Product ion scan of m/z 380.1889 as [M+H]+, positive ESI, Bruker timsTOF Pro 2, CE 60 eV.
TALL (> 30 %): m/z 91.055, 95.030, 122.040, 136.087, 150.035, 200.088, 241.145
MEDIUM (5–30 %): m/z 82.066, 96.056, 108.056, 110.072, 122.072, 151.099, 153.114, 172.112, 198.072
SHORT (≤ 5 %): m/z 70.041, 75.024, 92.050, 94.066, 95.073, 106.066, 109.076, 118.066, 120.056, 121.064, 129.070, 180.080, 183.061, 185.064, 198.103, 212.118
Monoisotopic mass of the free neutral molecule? 379.1808. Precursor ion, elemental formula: C21H23FN5O+. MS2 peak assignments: 241.145 C14H17N4+, 200.088 C13H11FN+, 150.035 C8H5FNO+, 136.087 C7H10N3+, 122.040 C7H5FN+, 108.056 C5H6N3+, 95.030 C6H4F+, 91.055 C7H7+. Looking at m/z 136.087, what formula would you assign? C7H10N3+. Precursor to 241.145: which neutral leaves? C7H6FNO. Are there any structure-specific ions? 91.055 = benzyl/tropylium. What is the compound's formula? C21H22FN5O. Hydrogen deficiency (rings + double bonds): 13. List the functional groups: amide; tertiary amine; benzene ring; piperidine; aryl fluoride. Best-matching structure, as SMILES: O=C(Nc1ccc(F)cc1)C(c1ccccc1)N1CCC(c2nnc[nH]2)CC1.
